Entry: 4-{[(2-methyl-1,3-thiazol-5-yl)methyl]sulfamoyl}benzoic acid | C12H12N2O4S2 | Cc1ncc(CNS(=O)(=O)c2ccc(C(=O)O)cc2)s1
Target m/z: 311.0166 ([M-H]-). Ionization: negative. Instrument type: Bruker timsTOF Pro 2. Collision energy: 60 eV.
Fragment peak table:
63.9622; 36 O2S- | 76.0320; 63 C6H4- | 77.9653; 64 NO2S- | 78.9733; 296 HNO2S- | 79.9813; 214 H2NO2S- | 92.0508; 1000 | 93.0344; 107 C6H5O- | 98.0071; 132 C4H4NS- | 139.9936; 50 C6H4O2S- | 156.0125; 183 C6H6NO2S-
CCS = 166.7
